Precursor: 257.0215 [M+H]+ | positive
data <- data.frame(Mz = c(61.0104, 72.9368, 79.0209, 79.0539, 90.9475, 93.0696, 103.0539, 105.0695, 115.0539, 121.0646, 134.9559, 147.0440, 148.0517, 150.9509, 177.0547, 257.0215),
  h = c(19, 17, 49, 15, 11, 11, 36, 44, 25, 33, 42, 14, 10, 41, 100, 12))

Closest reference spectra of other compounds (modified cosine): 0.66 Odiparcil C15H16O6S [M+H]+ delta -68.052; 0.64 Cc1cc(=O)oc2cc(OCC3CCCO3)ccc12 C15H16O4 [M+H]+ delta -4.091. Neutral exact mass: 256.0137. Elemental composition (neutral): C10H9O6P. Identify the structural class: Coumarins and derivatives. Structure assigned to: 4-Methylumbelliferyl phosphate. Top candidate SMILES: Cc1cc(=O)oc2cc(OP(=O)(O)O)ccc12. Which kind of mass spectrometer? Orbitrap ID-X. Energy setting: NCE 60.
